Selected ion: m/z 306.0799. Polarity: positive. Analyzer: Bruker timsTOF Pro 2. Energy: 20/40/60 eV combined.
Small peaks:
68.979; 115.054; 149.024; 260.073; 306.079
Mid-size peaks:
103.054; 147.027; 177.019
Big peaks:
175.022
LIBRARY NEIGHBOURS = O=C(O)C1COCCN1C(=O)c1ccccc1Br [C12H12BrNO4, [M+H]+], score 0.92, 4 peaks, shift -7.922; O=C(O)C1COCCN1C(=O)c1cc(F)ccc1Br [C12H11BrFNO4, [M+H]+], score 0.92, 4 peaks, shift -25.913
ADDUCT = [M+H]+
FORMULA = C15H15NO4S
FRAGMENTS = 175.022 C10H7OS+, 147.027 C9H7S+
RDBE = 9
GROUPS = carboxylic acid, amide, benzene ring, morpholine, thiophene
NAME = 4-(3-methyl-1-benzothiophene-2-carbonyl)morpholine-2-carboxylic acid
SMILES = Cc1c(C(=O)N2CCOC(C(=O)O)C2)sc2ccccc12
